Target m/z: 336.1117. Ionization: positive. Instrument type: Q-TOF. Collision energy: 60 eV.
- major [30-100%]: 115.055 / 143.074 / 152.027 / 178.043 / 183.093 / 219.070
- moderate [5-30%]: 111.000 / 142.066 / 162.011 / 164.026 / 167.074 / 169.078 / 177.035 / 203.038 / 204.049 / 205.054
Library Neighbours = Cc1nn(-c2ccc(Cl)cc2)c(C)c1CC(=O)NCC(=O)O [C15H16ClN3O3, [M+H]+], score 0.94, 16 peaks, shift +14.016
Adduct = [M+H]+
Candidate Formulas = C16H18ClN3O3 (+2.3 ppm), C11H24ClF2N3S2 (-7.2 ppm), C9H14F5N5O3 (+8.2 ppm), C8H19F2N5O5S (-9.2 ppm); 74 CHNOPSFCl formulas within 10 ppm
Formula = C16H18ClN3O3
Rdbe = 9
Smiles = Cc1nn(-c2ccc(Cl)cc2)c(C)c1CC(=O)N(C)CC(=O)O
